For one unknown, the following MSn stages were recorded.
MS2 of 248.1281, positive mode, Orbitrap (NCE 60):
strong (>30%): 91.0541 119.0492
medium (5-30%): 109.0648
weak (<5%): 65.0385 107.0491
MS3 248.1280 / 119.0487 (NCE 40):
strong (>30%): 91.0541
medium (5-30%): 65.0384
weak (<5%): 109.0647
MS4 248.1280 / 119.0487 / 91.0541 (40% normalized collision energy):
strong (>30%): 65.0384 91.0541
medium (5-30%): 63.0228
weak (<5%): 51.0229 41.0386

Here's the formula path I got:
C14H18NO3+, minus C6H11NO2 gives C8H7O+, minus CO gives C7H7+
{"adduct": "[M+H]+", "formula": "C14H17NO3", "name": "1-(2-METHYLBENZOYL)PIPERIDINE-2-CARBOXYLIC ACID", "smiles": "Cc1ccccc1C(=O)N1CCCCC1C(=O)O"}
